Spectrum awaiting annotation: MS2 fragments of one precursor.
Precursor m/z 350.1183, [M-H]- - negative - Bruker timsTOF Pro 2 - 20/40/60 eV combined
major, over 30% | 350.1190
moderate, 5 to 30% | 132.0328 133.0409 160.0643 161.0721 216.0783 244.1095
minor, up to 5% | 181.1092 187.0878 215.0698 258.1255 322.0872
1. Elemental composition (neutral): C16H21N3O4S
2. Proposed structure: CCn1c(=O)[nH]c2ccc(C(=O)N3CC(C)S(=O)(=O)C(C)C3)cc21
